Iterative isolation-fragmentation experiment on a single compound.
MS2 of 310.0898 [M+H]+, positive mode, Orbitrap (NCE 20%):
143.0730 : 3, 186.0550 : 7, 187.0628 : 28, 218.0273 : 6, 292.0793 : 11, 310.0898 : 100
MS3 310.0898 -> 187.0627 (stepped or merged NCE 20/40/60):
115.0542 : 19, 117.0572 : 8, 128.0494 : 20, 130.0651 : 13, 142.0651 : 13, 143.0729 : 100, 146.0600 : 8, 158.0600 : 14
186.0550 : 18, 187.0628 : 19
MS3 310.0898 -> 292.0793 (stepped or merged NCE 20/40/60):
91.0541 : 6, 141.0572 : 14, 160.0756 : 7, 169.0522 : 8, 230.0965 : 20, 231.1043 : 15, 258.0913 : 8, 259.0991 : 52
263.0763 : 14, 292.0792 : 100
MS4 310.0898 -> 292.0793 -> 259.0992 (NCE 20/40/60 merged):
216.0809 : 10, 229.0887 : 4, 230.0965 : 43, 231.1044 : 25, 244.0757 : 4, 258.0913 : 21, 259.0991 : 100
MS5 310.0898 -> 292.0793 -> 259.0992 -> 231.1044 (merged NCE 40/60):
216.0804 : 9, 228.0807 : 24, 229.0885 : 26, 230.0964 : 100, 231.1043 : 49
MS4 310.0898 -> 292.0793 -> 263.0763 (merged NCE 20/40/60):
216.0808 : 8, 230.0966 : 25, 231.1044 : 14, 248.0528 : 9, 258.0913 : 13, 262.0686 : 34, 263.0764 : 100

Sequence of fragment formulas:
C18H16NO2S+ -(C7H7S)-> C11H9NO2+
C18H16NO2S+ -(H2O)-> C18H14NOS+ -(HS)-> C18H13NO+ -(CO)-> C17H13N+
C18H16NO2S+ -(H2O)-> C18H14NOS+ -(CHO)-> C17H13NS+
Formula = C18H15NO2S
Smiles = S(Cc1nc2ccccc2cc1C(=O)O)c1ccc(C)cc1
